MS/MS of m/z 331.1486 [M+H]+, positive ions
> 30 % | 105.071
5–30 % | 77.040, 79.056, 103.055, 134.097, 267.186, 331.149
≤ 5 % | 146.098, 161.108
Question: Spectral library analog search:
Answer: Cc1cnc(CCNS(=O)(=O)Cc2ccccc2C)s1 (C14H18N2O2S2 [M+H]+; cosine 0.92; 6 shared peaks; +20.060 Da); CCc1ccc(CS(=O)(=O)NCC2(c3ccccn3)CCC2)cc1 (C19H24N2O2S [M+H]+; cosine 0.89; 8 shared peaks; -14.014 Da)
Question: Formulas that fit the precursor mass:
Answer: C18H22N2O2S (+3.4 ppm), C12H24F2N2O4S (-3.5 ppm), C17H24ClFO3 (+4.6 ppm); 57 CHNOPSFCl formulas within 10 ppm
Question: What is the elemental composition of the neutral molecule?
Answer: C18H22N2O2S
Question: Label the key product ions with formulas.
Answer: 146.098 C10H12N+, 134.097 C9H12N+, 105.071 C8H9+, 103.055 C8H7+, 79.056 C6H7+, 77.040 C6H5+
Question: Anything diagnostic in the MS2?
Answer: 77.040 = phenyl
Question: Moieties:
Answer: sulfonamide, benzene ring, pyridine
Question: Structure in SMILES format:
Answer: Cc1ccccc1CS(=O)(=O)NCC1(c2ccccn2)CCC1
Question: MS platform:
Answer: Bruker timsTOF Pro 2
Question: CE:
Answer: 20/40/60 eV combined
Question: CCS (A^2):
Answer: 174.1
